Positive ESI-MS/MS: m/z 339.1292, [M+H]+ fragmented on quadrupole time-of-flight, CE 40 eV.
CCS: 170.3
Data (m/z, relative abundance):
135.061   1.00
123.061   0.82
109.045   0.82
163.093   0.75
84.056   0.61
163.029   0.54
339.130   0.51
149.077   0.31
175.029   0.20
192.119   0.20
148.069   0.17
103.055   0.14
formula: C15H19FN4O2S
smiles: Cn1cnnc1S(=O)(=O)N1CCCC(c2ccc(F)cc2)CC1
